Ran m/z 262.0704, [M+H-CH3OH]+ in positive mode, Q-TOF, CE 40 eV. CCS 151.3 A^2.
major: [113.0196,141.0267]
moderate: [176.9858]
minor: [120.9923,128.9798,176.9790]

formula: C12H17F2NO3S
smiles: COC(CNS(=O)(=O)c1cccc(F)c1F)C(C)C
